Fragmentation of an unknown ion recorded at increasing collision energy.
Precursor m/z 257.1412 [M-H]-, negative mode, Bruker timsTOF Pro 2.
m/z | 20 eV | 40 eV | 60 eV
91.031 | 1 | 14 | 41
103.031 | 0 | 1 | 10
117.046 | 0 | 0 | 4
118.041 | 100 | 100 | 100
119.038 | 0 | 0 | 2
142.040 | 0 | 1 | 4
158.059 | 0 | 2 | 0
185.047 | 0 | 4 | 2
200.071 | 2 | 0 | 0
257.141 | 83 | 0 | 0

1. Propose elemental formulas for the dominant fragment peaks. 118.041 C6H4N3-; 91.031 C5H3N2-
2. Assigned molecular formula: C14H18N4O
3. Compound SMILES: CC(C)(C)N1CC(Nc2ccc(C#N)nc2)CC1=O
4. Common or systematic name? 5-[(1-tert-butyl-5-oxopyrrolidin-3-yl)amino]pyridine-2-carbonitrile
